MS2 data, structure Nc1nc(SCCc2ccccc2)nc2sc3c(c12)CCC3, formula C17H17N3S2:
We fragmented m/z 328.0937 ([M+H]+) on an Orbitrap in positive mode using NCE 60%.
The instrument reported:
DOMINANT (>30%): m/z 105.070 [C8H9+]
INTERMEDIATE (5-30%): m/z 224.031 [C9H10N3S2+] 207.004 [C9H7N2S2+] 190.043 [C9H8N3S+] 163.032 103.054 [C8H7+] 79.054 [C6H7+]
MINOR (<5%): m/z 165.048 95.049
